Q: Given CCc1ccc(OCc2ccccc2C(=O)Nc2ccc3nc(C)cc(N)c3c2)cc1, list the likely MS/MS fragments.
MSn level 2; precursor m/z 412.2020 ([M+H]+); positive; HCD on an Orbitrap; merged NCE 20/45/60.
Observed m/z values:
159.0919 205
200.0822 507
246.1156 192
247.1234 999
262.1343 315
290.1296 333
291.1370 474
412.2017 383
